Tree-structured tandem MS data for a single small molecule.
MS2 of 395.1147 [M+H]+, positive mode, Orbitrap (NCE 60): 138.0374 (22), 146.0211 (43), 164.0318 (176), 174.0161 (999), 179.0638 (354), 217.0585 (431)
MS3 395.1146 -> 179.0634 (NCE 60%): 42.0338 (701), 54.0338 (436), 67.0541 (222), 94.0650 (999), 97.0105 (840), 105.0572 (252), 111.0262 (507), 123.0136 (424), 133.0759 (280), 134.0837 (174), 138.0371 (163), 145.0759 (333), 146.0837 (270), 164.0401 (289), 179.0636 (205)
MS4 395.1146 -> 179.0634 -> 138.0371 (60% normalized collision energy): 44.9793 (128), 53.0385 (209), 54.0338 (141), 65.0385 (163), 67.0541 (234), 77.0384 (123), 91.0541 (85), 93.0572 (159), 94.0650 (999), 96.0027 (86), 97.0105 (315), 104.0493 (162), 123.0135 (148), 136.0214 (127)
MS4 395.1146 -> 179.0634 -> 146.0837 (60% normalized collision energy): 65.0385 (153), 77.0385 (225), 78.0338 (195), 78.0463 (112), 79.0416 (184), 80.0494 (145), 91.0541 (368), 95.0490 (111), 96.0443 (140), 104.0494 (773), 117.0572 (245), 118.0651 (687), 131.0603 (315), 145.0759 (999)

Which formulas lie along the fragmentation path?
C18H18F3N4OS+ -(C9H7F3N2O)-> C9H11N2S+ -(C2H3N)-> C7H8NS+
C18H18F3N4OS+ -(C9H7F3N2O)-> C9H11N2S+ -(HS)-> C9H10N2+
Top-ranked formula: C18H17F3N4OS. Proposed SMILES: FC(F)(F)c1ccc(C(=O)NCCn2nc(C)c(-c3ccsc3)c2C)cn1.
